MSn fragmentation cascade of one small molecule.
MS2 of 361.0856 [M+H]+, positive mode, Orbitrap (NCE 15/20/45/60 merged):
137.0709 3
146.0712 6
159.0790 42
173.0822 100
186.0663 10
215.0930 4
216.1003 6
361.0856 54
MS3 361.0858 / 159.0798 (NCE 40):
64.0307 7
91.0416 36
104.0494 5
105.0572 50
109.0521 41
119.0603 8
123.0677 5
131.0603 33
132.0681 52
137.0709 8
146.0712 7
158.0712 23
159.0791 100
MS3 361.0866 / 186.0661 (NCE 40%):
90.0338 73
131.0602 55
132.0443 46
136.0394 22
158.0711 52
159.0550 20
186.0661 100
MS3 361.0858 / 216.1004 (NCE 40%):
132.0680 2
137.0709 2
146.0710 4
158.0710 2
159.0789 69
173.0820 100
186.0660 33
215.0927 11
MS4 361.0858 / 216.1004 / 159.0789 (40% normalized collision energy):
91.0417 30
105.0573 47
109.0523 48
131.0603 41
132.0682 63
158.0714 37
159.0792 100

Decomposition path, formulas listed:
C17H15ClFN4O2+, minus C7H7ClFNO gives C10H8N3O+
C17H15ClFN4O2+, minus C6H3ClFO gives C11H12N4O+, minus C2H3NO gives C9H9N3+
{"formula": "C17H14ClFN4O2", "smiles": "O=C(COc1ccc(F)cc1Cl)NCc1ccc(-n2ccnc2)nc1"}
